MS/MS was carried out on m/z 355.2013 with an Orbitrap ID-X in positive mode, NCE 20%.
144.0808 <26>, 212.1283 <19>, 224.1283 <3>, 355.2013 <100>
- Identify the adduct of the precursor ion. [M+H]+
- Monoisotopic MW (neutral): 354.1943
- Candidate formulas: C21H26N2O3 (-0.9 ppm), C12H28FN6O3P (-1.2 ppm), C16H29F3N2OS (-3.5 ppm); 20 CHNOPSFCl formulas within 5 ppm
- Best-fit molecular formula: C21H26N2O3
- Precursor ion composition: C21H27N2O3+
- Structural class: Alkaloids and derivatives / Yohimbine alkaloids
- Biosynthetic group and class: Alkaloids / Tryptophan alkaloids
- Predicted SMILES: COC(=O)C1C(O)CCC2CN3CCc4c([nH]c5ccccc45)C3CC21
